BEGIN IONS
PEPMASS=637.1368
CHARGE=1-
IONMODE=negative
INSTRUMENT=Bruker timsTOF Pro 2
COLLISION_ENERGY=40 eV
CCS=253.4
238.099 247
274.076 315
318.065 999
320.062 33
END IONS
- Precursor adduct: [2M-H]-
- Chemical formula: C15H14ClN3O3
- Which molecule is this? 3-chloro-5-(4,5,6,7-tetrahydro-1H-indazole-3-amido)benzoic acid
- Which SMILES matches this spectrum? O=C(O)c1cc(Cl)cc(NC(=O)c2n[nH]c3c2CCCC3)c1
